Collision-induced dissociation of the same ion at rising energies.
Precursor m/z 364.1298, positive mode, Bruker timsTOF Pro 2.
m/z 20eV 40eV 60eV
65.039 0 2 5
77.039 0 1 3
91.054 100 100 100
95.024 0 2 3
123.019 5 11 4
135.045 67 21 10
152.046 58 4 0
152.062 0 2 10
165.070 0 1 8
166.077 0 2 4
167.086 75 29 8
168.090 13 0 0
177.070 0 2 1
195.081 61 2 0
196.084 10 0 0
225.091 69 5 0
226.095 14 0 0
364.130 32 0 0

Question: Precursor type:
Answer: [M+H]+
Question: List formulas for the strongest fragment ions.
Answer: 152.046 C6H6N3O2+, 135.045 C8H7O2+, 123.019 C5H3N2O2+, 91.054 C7H7+
Question: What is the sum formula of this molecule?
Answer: C20H17N3O4
Question: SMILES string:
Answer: c1cc(C(=O)NCc2ccc3c(c2)OCO3)nn(Cc2ccccc2)c1=O
